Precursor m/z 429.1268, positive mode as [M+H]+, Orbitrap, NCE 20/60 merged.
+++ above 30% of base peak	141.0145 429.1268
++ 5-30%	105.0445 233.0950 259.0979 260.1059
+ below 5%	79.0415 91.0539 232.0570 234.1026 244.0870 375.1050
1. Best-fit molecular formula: C23H14F2N6O
2. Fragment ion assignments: 141.0145 C7H3F2O+
3. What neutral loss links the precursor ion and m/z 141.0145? C16H12N6
4. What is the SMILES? O=C(Nc1cccc(-c2ccc3nnc(-c4ccncc4)n3n2)c1)c1c(F)cccc1F
